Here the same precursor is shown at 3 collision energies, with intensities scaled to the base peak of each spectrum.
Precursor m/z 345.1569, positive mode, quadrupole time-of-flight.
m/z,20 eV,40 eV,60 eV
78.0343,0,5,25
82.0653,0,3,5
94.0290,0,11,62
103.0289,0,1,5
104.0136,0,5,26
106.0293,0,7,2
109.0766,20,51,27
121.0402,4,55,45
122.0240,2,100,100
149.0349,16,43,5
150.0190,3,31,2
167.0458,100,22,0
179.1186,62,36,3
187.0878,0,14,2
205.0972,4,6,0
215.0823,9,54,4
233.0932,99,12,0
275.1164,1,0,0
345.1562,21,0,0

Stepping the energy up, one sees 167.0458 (C7H7N2O3+) lose its lead to 122.0240 (C6H4NO2+).
Note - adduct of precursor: [M+H]+. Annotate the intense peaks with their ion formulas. 233.0932 C12H13N2O3+, 215.0823 C12H11N2O2+, 187.0878 C11H11N2O+, 179.1186 C10H15N2O+, 167.0458 C7H7N2O3+, 150.0190 C7H4NO3+, 149.0349 C7H5N2O2+, 122.0240 C6H4NO2+. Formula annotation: C17H20N4O4. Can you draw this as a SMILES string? CC(C)c1nc(C2(NC(=O)c3cccc(C(=O)O)n3)CCCC2)no1. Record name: 6-({1-[5-(propan-2-yl)-1,2,4-oxadiazol-3-yl]cyclopentyl}carbamoyl)pyridine-2-carboxylic acid.
